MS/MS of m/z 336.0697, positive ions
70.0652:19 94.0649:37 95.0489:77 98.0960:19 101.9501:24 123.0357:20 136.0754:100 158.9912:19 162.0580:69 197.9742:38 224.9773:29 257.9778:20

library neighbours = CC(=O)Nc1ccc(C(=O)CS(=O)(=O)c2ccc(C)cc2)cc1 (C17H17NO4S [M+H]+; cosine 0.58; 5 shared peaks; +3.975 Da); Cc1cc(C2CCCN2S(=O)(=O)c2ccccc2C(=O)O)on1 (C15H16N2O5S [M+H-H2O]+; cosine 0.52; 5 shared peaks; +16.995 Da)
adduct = [M+H]+
formula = C16H14FNO4S
groups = amide; sulfone; ketone; benzene ring; aryl fluoride
smiles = CC(=O)c1cccc(NC(=O)CS(=O)(=O)c2ccc(F)cc2)c1
instrument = Orbitrap ID-X
collision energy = stepped or merged NCE 20/30/60
